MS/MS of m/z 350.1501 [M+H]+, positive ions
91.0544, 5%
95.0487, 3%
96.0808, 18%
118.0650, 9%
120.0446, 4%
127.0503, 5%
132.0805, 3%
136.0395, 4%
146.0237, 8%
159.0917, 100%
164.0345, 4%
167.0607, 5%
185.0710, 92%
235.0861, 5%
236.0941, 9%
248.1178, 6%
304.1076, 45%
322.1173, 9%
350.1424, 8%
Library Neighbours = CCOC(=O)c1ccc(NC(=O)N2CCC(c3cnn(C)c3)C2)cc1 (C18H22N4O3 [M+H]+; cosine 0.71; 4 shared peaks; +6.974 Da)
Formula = C20H19N3O3
Fragments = 322.1173 C18H16N3O3+; 304.1076 C18H14N3O2+; 185.0710 C11H9N2O+; 159.0917 C10H11N2+; 118.0650 C8H8N+
Smiles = CCOC(=O)c1cccc(NC(=O)c2cc(C)nn2-c2ccccc2)c1
Name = ETHYL 3-(3-METHYL-1-PHENYL-1H-PYRAZOLE-5-AMIDO)BENZOATE
Instrument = Orbitrap ID-X
Collision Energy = 45% (normalized)
